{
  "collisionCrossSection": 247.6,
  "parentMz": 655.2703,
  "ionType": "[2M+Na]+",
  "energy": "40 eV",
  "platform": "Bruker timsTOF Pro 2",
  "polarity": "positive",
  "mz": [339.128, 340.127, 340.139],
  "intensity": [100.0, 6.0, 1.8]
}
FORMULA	C15H19F3N2O2
